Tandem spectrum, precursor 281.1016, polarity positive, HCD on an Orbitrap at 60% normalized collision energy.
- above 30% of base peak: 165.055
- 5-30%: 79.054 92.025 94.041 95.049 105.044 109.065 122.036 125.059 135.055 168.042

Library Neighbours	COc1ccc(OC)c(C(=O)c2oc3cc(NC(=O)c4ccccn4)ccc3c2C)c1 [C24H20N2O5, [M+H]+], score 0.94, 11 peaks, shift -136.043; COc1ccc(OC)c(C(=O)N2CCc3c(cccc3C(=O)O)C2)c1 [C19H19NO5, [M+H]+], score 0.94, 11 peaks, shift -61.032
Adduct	[M+H]+
Formula	C14H16O6
Fragments	165.055 C9H9O3+; 122.036 C7H6O2+; 95.049 C6H7O+
Smiles	CCOC(=O)C(=O)CC(=O)c1cc(OC)ccc1OC
